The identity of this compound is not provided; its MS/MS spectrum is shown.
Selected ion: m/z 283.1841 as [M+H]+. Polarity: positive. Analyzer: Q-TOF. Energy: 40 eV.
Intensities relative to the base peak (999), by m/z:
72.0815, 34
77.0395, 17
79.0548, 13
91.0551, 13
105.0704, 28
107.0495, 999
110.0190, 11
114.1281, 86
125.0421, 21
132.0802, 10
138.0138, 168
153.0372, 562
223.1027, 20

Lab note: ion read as [M+H]+, so M = 283.1841 - 1.0073 = 282.1768 Da.
For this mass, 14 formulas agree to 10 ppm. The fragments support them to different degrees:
C15H26N2OS +0.8 ppm, 98%
C17H27ClO +6.3 ppm, 52%
C15H23FN2O2 +8.7 ppm, 60%
C17H24F2O -9.6 ppm, 54%
C7H23ClN10 -9.7 ppm, 56%
With C15H26N2OS, the peak at m/z 153.0372 becomes C8H9OS+; with C15H23FN2O2 it stays unassigned.
Best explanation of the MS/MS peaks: C15H26N2OS (+0.8 ppm, RDBE 4).
Annotated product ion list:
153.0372 C8H9OS+, loss of C7H18N2
138.0138 C7H6OS+, loss of C8H21N2
114.1281 C7H16N+, loss of C8H11NOS
72.0815 C4H10N+, loss of C11H17NOS
Fragment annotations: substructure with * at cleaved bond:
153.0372 *Cc1ccc(S(C)=O)cc1
138.0138 *c1ccc(S(C)=O)cc1
114.1281 *CC(C(C)C)N(C)C
72.0815 *CC(*)N(C)C
It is (1-{[(4-methanesulfinylphenyl)methyl]amino}-3-methylbutan-2-yl)dimethylamine, C15H26N2OS; SMILES string CC(C)C(CNCc1ccc(S(C)=O)cc1)N(C)C.
